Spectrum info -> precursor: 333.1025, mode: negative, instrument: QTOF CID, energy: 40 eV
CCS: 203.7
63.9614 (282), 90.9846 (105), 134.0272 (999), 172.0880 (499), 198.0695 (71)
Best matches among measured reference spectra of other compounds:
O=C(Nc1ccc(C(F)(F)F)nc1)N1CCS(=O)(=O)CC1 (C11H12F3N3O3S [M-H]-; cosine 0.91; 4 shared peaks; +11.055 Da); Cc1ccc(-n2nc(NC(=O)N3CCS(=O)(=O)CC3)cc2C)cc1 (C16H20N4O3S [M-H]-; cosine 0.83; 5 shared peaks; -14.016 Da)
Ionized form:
[M-H]-
Based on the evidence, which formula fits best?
C15H18N4O3S
How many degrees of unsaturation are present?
9
Which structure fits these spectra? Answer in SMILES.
Cc1c(NC(=O)N2CCS(=O)(=O)CC2)cnn1-c1ccccc1
